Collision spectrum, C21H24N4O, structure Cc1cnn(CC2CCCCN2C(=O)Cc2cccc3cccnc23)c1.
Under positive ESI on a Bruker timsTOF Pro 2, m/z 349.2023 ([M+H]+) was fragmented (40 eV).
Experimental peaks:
[98.0970,0.07](C6H12N+) [142.0661,1.00](C10H8N+) [170.0607,0.42](C11H8NO+) [180.1503,0.02](C10H18N3+) [267.1495,0.30](C17H19N2O+)
Collision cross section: 180.0
